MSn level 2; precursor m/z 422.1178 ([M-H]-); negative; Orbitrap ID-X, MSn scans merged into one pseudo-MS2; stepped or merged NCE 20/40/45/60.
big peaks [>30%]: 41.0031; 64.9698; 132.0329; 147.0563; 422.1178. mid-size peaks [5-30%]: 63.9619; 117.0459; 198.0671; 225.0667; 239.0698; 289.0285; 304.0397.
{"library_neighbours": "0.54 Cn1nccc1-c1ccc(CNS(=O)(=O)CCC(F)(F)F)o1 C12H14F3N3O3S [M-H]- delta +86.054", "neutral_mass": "423.1253", "formula": "C22H21N3O4S", "fragments": "304.0397 C13H10N3O4S-; 289.0285 C13H9N2O4S-; 225.0667 C13H9N2O2-; 132.0329 C7H4N2O-; 117.0459 C7H5N2-; 64.9698 HO2S-; 63.9619 O2S-; 41.0031 C2HO-", "smiles": "Cc1ccc(CNS(=O)(=O)c2ccc3c(c2)C(=O)N(C)c2ncccc2O3)cc1C"}
